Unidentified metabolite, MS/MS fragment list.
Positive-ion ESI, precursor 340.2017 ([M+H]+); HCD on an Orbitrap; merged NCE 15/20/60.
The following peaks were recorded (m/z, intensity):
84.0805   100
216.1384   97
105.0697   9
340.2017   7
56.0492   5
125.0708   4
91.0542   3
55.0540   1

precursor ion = C20H26N3O2+
formula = C20H25N3O2
rdbe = 10
smiles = Cc1cc(C)nc(OC2CCCN(C(=O)CCc3ccccc3)C2)n1
